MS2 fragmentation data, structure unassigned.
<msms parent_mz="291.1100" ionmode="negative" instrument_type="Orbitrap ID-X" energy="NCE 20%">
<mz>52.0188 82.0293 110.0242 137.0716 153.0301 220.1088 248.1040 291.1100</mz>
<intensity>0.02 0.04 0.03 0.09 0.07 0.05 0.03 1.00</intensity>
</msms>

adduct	[M-H]-
neutral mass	292.1172
precursor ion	C13H15N4O4-
fragments	248.1040 C12H14N3O3-; 220.1088 C11H14N3O2-; 153.0301 C6H5N2O3-; 137.0716 C7H9N2O-; 82.0293 C4H4NO-
formula	C13H16N4O4
rdbe	8
smiles	CCCn1nc(C(=O)NC2CCC(=O)NC2=O)ccc1=O
